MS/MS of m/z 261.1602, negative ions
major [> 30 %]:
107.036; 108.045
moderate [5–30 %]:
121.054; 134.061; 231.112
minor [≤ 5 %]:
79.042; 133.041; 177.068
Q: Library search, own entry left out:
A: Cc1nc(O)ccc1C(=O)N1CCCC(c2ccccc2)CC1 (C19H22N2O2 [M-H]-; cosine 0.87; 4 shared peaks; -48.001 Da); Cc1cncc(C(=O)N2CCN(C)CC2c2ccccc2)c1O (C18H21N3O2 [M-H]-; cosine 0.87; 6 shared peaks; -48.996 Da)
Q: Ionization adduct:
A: [M-H]-
Q: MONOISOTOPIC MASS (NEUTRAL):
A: 262.1681
Q: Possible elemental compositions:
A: C15H22N2O2 (-2.5 ppm), C8H22N8S (-5.1 ppm), C13H21F3N2 (+6.8 ppm); 9 CHNOPSFCl formulas within 10 ppm
Q: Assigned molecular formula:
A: C15H22N2O2
Q: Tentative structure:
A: C(C)C1CCCCCN1C(=O)c1cncc(C)c1O
Q: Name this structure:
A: 3-(2-ethylazepane-1-carbonyl)-5-methylpyridin-4-ol
Q: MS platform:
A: Bruker timsTOF Pro 2
Q: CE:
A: 60 eV
Q: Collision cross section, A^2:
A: 173.6
